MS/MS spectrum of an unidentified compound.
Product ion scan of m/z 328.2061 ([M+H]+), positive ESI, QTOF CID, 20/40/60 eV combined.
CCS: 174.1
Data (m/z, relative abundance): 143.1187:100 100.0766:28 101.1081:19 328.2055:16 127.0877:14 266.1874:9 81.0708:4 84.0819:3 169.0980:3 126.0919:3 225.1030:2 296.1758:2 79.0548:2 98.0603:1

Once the [M+H]+ adduct is accounted for, M = 328.2061 - 1.0073 = 327.1988 Da.
24 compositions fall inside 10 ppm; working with C16H29N3O2S (+2.4 ppm; RDBE 4).
Formulas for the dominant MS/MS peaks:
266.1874 C14H24N3O2+, loss of C2H6S
143.1187 C7H15N2O+, loss of C9H15NOS
127.0877 C6H11N2O+, loss of C10H19NOS
101.1081 C5H13N2+, loss of C11H17NO2S
100.0766 C5H10NO+, loss of C11H20N2OS
Rough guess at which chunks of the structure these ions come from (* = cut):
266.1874 *C1CCCC(NC(=O)N2CCCN(C(C)=O)CC2)C1
143.1187 *N1CCCN(C(C)=O)CC1
101.1081 *N1CCCN(*)CC1
Formula C16H29N3O2S - structure C1(NC(=O)N2CCCN(C(C)=O)CC2)CCCC(SCC)C1.
